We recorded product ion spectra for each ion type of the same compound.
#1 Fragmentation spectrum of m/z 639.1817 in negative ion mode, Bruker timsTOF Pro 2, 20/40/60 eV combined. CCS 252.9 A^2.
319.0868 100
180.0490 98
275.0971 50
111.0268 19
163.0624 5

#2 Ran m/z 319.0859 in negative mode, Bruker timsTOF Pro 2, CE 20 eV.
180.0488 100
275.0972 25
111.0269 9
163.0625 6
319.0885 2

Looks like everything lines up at 320.0945 from 639.1817 as [2M-H]-; 320.0932 from 319.0859 as [M-H]- neutral.
{"formula": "C14H16N4O3S", "fragments": "from the [2M-H]- precursor, 319.0868 C14H15N4O3S-; 275.0971 C13H15N4OS-; 180.0490 C9H10NOS-; 163.0624 C7H7N4O-; 111.0268 C6H7S-", "smiles": "Cc1cc(C(=O)N2Cc3nnc(C)n3CC2C(=O)O)sc1C"}
